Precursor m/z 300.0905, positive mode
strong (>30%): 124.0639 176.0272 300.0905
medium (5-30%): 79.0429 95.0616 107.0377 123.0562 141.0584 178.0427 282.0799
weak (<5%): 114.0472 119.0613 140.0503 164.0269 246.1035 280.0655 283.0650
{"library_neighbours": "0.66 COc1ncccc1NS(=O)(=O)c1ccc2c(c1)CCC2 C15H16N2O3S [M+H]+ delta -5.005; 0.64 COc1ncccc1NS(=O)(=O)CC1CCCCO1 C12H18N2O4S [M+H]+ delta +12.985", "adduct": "[M+H]+", "candidate_formulas": "C16H14ClN3O (+2.3 ppm), C7H15F5N3O2P (+3.4 ppm), C10H21NO5S2 (-9.7 ppm); 39 CHNOPSFCl formulas within 10 ppm", "formula": "C16H14ClN3O", "precursor_ion": "C16H15ClN3O+", "fragments": "282.0799 C16H13ClN3+; 176.0272 C10H7ClN+; 141.0584 C10H7N+; 95.0616 C5H7N2+; 79.0429 C5H5N+", "neutral_losses": "H2O (water) to 282.0799", "smiles": "c12ncccc1cc(Cl)cc2CNc1cnccc1CO", "name": "(3-{[(6-chloroquinolin-8-yl)methyl]amino}pyridin-4-yl)methanol", "instrument": "Bruker timsTOF Pro 2", "collision_energy": "stepped 20/40/60 eV", "ccs": "171.0"}
